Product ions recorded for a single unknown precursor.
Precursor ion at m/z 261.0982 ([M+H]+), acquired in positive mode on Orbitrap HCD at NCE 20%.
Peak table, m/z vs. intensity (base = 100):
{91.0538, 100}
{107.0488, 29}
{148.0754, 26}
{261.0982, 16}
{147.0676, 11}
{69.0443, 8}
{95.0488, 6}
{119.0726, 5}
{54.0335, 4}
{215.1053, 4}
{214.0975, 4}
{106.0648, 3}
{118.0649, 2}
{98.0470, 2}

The [M+H]+ assignment implies a neutral mass of 261.0982 - 1.0073 = 260.0909 Da.
Candidates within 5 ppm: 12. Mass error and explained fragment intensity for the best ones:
C12H12N4O3 -0.1 ppm, 100%
C7H13ClN8O +3.2 ppm, 80%
C9H13FN4O4 -4.5 ppm, 98%
Most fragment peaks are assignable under C12H12N4O3, so it is kept (-0.1 ppm, RDBE 9).
My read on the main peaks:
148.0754 C9H10NO+, loss of C3H3N3O2
119.0726 C8H9N+, loss of C4H4N3O3
91.0538 C7H7+, loss of C5H6N4O3; benzyl/tropylium
69.0443 C3H5N2+, loss of C9H8N2O3
54.0335 C3H4N+, loss of C9H9N3O3
Cleavage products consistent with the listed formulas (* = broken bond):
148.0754 *CC(=O)NCc1ccccc1
91.0538 *Cc1ccccc1
69.0443 *c1nccn1*
Class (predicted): Organic nitro compounds
Identified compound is Benznidazole; C12H12N4O3; c1([N+](=O)[O-])nccn1CC(=O)NCc1ccccc1
